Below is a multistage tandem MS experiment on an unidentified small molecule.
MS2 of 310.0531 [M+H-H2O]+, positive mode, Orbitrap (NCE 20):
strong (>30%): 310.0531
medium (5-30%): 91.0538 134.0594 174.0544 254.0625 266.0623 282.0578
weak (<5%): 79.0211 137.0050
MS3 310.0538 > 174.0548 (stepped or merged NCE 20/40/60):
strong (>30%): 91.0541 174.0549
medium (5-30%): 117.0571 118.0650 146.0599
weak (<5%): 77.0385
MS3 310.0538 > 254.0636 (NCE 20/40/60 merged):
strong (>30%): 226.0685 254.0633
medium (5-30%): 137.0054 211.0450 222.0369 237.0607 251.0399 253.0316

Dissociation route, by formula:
C17H12NO3S+ -(C7H4OS)-> C10H8NO2+
C17H12NO3S+ -(C2O2)-> C15H12NOS+
formula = C17H13NO4S
smiles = Cn1c(=O)c(Sc2ccccc2C(=O)O)c(O)c2ccccc21
name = 2-[(1,2-Dihydro-4-hydroxy-1-methyl-2-oxo-3-quinolinyl)thio]benzoic acid
